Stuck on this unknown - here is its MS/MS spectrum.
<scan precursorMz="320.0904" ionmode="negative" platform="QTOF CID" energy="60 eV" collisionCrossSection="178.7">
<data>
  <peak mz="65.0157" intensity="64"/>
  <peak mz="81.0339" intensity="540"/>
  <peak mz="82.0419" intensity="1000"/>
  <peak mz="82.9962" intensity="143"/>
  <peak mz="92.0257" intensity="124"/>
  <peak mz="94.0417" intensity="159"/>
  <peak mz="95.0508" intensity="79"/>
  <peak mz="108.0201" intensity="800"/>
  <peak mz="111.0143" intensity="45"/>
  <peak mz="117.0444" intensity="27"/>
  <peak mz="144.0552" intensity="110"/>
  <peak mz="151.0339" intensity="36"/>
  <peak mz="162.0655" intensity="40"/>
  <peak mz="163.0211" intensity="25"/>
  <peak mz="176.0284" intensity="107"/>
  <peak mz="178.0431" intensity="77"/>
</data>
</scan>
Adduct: [M-H]-
Neutral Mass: 321.0970
Fragments: 108.0201 C4H2N3O-, 82.0419 C3H4N3-, 81.0339 C5H5O-
Formula: C15H19N3OS2
Rdbe: 8
Smiles: c1sccc1Cn1nccc1NC(=O)CC1CCSCC1
